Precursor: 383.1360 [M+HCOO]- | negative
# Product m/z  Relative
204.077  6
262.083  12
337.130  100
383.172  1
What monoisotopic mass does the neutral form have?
338.1379
Provide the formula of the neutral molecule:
C18H18N4O3
Assign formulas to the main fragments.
337.130 C18H17N4O3-, 204.077 C10H10N3O2-
Which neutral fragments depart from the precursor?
CH2O2 (formic acid from the adduct) to 337.130
Can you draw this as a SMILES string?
CCc1nnc(-c2ccc(=O)n(CC(=O)Nc3ccc(C)cc3)c2)o1
Record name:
2-[5-(5-ETHYL-1,3,4-OXADIAZOL-2-YL)-2-OXO-1,2-DIHYDROPYRIDIN-1-YL]-N-(4-METHYLPHENYL)ACETAMIDE
MS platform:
Orbitrap ID-X
Collision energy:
NCE 15
